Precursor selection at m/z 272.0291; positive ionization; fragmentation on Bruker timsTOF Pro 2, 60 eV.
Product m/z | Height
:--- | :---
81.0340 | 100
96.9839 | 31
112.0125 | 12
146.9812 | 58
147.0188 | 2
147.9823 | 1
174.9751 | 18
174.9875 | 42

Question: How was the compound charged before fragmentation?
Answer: [M+H]+
Question: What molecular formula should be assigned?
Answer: C12H8ClF2NO2
Question: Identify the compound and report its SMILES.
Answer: O=C(NCc1ccco1)c1cc(F)c(F)cc1Cl
